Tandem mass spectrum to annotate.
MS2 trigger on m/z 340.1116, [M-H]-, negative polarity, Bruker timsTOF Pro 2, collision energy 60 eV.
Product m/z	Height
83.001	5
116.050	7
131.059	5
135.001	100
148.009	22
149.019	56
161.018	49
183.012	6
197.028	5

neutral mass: 341.1198
precursor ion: C18H18N3O2S-
fragments: 161.018 C8H5N2S-, 149.019 C7H5N2S-, 148.009 C7H4N2S-, 116.050 C8H6N-
formula: C18H19N3O2S
rdbe: 11
groups: amide; methoxy; benzene ring; thiophene; pyrazole
smiles: O(C)Cc1ccccc1CNC(=O)Cn1ccc(-c2ccsc2)n1
